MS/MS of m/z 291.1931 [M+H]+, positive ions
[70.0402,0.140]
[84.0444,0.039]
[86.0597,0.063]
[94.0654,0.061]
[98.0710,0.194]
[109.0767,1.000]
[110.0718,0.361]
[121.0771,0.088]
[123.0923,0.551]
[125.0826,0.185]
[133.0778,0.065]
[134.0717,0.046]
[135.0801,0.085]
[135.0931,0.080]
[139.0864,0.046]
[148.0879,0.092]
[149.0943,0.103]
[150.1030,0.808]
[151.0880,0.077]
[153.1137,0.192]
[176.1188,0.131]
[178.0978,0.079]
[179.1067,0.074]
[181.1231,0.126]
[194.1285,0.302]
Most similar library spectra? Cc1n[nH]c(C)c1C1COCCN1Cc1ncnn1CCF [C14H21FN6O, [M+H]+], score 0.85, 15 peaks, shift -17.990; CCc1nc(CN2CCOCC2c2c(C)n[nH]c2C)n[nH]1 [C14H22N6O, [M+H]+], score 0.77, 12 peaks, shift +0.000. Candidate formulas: C14H22N6O (+1.1 ppm), C19H24F2 (+4.2 ppm), C18H26O3 (-8.2 ppm); 12 CHNOPSFCl formulas within 10 ppm. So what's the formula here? C14H22N6O. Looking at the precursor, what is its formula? C14H23N6O+. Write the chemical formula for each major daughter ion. 150.1030 C8H12N3+; 123.0923 C7H11N2+; 110.0718 C5H8N3+; 109.0767 C6H9N2+; 98.0710 C4H8N3+. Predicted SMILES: n1(CC)ncnc1CN1CCOCC1c1c(C)n[nH]c1C. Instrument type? Bruker timsTOF Pro 2. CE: 40 eV. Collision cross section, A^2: 163.7.
